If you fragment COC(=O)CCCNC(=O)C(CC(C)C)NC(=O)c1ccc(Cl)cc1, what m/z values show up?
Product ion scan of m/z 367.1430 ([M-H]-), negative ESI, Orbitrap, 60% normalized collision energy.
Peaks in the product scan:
S (>30%): 84.045
M (5-30%): 41.998 [CNO-]; 82.065; 111.000; 149.003; 150.010; 164.997; 206.072; 250.062
W (<5%): 66.034; 82.029; 155.081
